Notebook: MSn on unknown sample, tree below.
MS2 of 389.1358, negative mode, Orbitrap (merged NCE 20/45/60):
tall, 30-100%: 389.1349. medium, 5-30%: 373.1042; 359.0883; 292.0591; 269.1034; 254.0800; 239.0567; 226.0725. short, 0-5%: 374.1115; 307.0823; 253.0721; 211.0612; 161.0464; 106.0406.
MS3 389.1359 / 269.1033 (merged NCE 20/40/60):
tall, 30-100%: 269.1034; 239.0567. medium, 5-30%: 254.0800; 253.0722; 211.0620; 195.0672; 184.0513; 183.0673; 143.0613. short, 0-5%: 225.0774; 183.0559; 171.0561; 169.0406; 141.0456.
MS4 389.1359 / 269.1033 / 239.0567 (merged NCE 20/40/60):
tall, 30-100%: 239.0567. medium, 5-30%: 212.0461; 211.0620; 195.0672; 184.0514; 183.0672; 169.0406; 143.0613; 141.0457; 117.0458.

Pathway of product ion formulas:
C20H17N6O3-, minus C6H4N2O gives C14H13N4O2-, minus C2H6 gives C12H7N4O2-
Ionized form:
[M-H]-
So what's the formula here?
C20H18N6O3
Which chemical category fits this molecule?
Diazines / Pyrimidines and pyrimidine derivatives
Give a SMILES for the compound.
COc1ccc(-c2cc3nccn3c(Nc3ncccc3C(N)=O)n2)cc1OC
Library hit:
BAY 61-3606
